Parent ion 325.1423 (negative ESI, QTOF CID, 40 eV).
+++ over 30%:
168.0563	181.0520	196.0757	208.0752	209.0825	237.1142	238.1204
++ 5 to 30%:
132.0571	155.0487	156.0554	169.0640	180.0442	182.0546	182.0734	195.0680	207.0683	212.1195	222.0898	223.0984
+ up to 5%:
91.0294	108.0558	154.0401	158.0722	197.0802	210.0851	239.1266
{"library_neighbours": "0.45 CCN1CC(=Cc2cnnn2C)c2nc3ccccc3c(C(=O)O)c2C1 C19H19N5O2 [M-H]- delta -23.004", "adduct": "[M-H]-", "candidate_formulas": "C14H27ClO6 (-0.1 ppm), C16H18N6O2 (+1.4 ppm), C11H21F3N6S (-1.5 ppm), C13H19FN6O3 (-2.1 ppm), C11H18F4N6O (+5.4 ppm); 47 CHNOPSFCl formulas within 10 ppm", "formula": "C16H18N6O2", "precursor_ion": "C16H17N6O2-", "smiles": "CCC(C)n1ncc2c(C(=O)O)cc(C=Cc3cn(C)nn3)nc21"}
